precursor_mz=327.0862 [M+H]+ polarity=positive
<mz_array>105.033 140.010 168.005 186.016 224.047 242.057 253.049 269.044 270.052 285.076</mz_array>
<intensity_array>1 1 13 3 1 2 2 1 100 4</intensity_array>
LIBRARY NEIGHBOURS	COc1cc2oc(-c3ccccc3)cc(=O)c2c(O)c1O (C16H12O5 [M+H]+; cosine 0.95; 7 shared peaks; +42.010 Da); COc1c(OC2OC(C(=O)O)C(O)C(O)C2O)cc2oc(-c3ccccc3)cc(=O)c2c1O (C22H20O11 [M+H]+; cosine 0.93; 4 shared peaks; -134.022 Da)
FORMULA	C18H14O6
PRECURSOR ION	C18H15O6+
FRAGMENTS	285.076 C16H13O5+; 270.052 C15H10O5+
NEUTRAL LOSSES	C2H2O (ketene) to 285.076
CLASS	Flavonoids
SMILES	COc1c(OC(C)=O)cc(O)c2c(=O)cc(-c3ccccc3)oc12
INSTRUMENT	Orbitrap ID-X
COLLISION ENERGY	60% (normalized)
